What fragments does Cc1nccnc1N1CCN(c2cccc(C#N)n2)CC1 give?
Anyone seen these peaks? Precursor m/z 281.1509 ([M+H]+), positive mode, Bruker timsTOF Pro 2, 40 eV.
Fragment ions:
  136.0875  1.00 C7H10N3+
  146.0718  0.67 C8H8N3+
  95.0611  0.56 C5H7N2+
  172.0874  0.47 C10H10N3+
  109.0766  0.39
  96.0685  0.29
  103.0297  0.27 C6H3N2+
  93.0456  0.20 C5H5N2+
  119.0608  0.16 C7H7N2+
  158.0717  0.15 C9H8N3+
  120.0569  0.14 C6H6N3+
  144.0561  0.13 C8H6N3+
  170.0719  0.08 C10H8N3+
  130.0406  0.08 C7H4N3+
  134.0715  0.08 C7H8N3+
  121.0638  0.07 C6H7N3+
  132.0561  0.06 C7H6N3+
  187.0988  0.05 C10H11N4+
